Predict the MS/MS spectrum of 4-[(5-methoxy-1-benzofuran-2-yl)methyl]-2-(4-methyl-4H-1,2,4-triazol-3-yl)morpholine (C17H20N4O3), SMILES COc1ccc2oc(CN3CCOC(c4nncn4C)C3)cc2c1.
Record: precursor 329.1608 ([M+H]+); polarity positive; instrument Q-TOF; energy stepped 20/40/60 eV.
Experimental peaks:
# ++ [5-30%]
118.042 [C6H4N3+], 146.037, 329.162 [C17H21N4O3+]
# +++ [30-100%]
161.060 [C10H9O2+]
CCS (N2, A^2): 177.2
